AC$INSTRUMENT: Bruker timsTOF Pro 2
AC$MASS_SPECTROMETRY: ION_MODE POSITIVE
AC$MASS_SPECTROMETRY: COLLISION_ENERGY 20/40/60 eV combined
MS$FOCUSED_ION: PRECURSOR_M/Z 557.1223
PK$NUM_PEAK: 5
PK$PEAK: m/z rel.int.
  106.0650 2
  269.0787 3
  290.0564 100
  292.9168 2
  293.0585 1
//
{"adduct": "[2M+Na]+", "formula": "C13H14ClNO3", "smiles": "O=C(NC1(C(=O)O)CCCC1)c1ccccc1Cl"}
